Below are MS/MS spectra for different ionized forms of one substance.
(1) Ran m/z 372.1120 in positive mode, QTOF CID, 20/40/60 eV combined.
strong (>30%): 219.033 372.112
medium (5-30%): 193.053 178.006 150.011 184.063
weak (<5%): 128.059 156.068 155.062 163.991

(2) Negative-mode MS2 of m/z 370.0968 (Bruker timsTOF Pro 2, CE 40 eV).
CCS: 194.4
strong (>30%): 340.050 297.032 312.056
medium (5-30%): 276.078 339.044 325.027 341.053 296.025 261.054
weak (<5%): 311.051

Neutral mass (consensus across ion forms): 371.1047 from 372.1120 as [M+H]+, 371.1041 from 370.0968 as [M-H]-
Which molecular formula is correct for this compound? C19H18ClN3O3. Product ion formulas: from the [M+H]+ precursor, 219.033 C11H8ClN2O+, 193.053 C10H10ClN2+. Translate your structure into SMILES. COc1ccc(NC(=O)c2cn(C)nc2-c2ccccc2Cl)cc1OC.
